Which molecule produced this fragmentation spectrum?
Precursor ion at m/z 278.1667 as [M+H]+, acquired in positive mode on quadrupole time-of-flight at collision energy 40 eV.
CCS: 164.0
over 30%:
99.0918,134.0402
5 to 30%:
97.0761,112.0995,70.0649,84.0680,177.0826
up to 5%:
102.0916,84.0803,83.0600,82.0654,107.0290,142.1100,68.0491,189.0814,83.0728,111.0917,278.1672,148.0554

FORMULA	C15H20FN3O
SMILES	COCCN1CCN(Cc2ccc(F)cc2C#N)CC1
